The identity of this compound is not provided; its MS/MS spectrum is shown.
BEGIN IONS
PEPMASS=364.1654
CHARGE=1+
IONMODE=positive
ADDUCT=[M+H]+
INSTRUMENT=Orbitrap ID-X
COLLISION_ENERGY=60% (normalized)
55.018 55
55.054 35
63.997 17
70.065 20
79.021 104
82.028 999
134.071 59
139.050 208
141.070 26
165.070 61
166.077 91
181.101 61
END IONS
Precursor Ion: C21H22N3O3+
Fragments: 181.101 C14H13+, 166.077 C13H10+, 165.070 C13H9+, 139.050 C6H7N2O2+, 82.028 C4H4NO+, 55.054 C4H7+, 55.018 C3H3O+
Formula: C21H21N3O3
Rdbe: 13
Smiles: Cn1c(=O)ccn(CC(=O)N2CCCC2c2cccc3ccccc23)c1=O
